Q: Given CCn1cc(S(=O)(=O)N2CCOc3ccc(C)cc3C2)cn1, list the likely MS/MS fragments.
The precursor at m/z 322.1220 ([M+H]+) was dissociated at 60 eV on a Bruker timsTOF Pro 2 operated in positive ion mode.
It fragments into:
MEDIUM [5-30%]: 68.0370 [C3H4N2+]; 69.0448 [C3H5N2+]; 97.0768 [C5H9N2+]; 107.0497 [C7H7O+]; 118.0655 [C8H8N+]; 119.0866 [C9H11+]; 121.0651 [C8H9O+]; 161.0386; 162.0916 [C10H12NO+]
TALL [>30%]: 67.0296 [C3H3N2+]; 77.0387 [C6H5+]; 79.0546 [C6H7+]; 81.0452 [C4H5N2+]; 91.0549 [C7H7+]; 95.0611 [C5H7N2+]; 96.0689 [C5H8N2+]; 105.0703 [C8H9+]; 130.9918 [C3H3N2O2S+]; 134.0609 [C8H8NO+]; 159.0229
